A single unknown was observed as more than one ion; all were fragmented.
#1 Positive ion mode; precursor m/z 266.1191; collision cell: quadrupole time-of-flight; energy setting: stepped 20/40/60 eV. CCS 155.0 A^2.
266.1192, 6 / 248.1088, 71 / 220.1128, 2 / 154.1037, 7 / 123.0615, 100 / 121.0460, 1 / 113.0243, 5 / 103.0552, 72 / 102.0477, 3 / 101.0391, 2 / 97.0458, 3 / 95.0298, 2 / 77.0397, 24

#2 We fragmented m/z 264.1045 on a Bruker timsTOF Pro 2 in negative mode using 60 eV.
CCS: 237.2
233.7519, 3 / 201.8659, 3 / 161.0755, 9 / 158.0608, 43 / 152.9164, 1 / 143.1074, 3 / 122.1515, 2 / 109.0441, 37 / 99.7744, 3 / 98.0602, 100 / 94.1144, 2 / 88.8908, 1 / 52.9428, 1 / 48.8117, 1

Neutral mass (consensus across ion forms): 265.1118 from 266.1191 as [M+H]+, 265.1118 from 264.1045 as [M-H]-
formula	C14H16FNO3
fragments	from the [M-H]- precursor, 158.0608 C10H8NO-, 109.0441 C7H6F-, 98.0602 C5H8NO-
smiles	Fc1ccc(CCN(C)C(=O)C2CC2C(=O)O)cc1
